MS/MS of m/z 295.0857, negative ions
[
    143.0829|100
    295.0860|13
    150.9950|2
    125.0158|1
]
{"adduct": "[M-H]-", "neutral_mass": "296.0928", "formula": "C14H17ClN2O3", "groups": "carboxylic acid, amide, tertiary amine, benzene ring, piperazine, aryl chloride", "smiles": "O=C(O)CN1CCN(C(=O)Cc2ccccc2Cl)CC1", "instrument": "Bruker timsTOF Pro 2", "collision_energy": "20/40/60 eV combined", "ccs": "169.9"}
